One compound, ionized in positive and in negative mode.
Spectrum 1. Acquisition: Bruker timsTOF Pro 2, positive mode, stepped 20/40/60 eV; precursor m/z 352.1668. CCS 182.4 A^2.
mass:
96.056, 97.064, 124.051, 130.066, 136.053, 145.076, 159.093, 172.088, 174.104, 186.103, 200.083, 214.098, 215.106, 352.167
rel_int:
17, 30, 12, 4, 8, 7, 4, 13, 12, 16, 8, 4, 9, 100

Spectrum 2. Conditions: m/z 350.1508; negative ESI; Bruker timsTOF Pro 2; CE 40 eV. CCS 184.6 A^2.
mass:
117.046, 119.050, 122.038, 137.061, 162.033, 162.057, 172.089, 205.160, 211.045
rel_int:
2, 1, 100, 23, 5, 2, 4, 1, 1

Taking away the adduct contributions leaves 351.1595 from 352.1668 as [M+H]+, 351.1581 from 350.1508 as [M-H]-.
- What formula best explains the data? C20H21N3O3
- Fragment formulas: from the [M+H]+ precursor, 186.103 C11H12N3+, 172.088 C10H10N3+, 124.051 C5H6N3O+, 97.064 C6H9O+, 96.056 C4H6N3+
- Top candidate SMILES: COc1cc(C)ccc1OCC(=O)Nc1c(C)cnn1-c1ccccc1
